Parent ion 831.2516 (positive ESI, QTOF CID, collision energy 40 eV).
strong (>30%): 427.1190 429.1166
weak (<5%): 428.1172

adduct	[2M+Na]+
formula	C21H22ClFN2O3
precursor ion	C42H44Cl2F2N4NaO6+
